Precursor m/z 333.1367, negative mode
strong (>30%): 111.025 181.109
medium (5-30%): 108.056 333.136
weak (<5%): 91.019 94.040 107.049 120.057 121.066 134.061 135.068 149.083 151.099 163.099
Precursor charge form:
[M-H]-
What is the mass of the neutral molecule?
334.1441
Give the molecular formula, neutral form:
C16H19FN4O3
What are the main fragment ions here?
181.109 C8H13N4O-; 111.025 C6H4FO-; 108.056 C5H6N3-
Single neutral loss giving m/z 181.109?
C8H5FO2
Total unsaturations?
9
Q: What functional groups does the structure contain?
amide, benzene ring, aryl fluoride
SMILES:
CN(CC1OCCC1c1ncn[nH]1)C(=O)COc1ccccc1F
MS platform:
Bruker timsTOF Pro 2
Energy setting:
stepped 20/40/60 eV
Collision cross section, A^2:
187.3
